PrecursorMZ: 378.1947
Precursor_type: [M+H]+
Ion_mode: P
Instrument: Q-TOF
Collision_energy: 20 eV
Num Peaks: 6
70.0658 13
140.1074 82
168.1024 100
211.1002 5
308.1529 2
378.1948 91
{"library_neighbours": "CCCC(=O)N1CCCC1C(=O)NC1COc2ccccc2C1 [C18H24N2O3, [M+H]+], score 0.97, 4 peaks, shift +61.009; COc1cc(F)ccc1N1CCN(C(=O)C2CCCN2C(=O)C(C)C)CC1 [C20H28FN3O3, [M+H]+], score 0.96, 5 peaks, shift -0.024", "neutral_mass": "377.1870", "formula": "C20H28ClN3O2", "fragments": "211.1002 C11H16ClN2+, 168.1024 C9H14NO2+, 140.1074 C8H14NO+, 70.0658 C4H8N+", "smiles": "CC(C)C(=O)N1CCCC1C(=O)N1CCN(Cc2ccccc2Cl)CC1"}
